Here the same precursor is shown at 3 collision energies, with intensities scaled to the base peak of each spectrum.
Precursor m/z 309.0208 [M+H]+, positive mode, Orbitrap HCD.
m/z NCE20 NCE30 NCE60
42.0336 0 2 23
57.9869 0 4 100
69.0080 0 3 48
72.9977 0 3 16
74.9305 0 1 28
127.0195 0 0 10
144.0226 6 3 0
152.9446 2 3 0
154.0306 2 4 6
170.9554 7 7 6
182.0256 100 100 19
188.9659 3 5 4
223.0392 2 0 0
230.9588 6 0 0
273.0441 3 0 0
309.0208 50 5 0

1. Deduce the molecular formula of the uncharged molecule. C12H9ClN4O2S
2. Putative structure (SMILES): Cc1nnc2sc(COc3ccccc3Cl)nn2c1=O
